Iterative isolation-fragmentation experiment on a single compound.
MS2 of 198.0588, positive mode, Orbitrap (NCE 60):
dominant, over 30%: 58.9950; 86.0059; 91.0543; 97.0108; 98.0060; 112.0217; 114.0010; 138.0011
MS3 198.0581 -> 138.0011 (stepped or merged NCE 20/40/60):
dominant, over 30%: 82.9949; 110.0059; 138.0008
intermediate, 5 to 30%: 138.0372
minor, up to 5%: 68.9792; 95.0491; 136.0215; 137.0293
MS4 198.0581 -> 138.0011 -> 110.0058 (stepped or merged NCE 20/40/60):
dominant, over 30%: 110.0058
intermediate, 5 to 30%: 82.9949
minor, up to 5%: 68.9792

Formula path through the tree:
C9H12NO2S+ -(C3H8O)-> C6H4NOS+ -(CO)-> C5H4NS+
- Which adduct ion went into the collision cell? [M+H]+
- Empirical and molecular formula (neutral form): C9H11NO2S
- Any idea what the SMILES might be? O=C(O)c1scnc1C1CCCC1
